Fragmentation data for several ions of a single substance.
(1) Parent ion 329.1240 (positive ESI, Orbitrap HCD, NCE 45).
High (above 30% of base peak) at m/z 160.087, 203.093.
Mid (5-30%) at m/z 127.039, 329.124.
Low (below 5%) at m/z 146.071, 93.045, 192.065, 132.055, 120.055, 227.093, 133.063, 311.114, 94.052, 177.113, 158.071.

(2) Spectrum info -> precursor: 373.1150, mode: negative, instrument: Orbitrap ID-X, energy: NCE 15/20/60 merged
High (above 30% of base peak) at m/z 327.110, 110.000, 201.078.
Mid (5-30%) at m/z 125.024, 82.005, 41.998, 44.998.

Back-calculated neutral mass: 328.1167 from 329.1240 as [M+H]+; 328.1168 from 373.1150 as [M+HCOO]-.
Q: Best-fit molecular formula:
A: C16H16N4O4
Q: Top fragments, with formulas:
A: from the [M+HCOO]- precursor, 327.110 C16H15N4O4-; 201.078 C10H9N4O-; 41.998 CNO-
Q: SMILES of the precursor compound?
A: COc1coc(C(=O)NCCCc2nnc3ccccn23)cc1=O
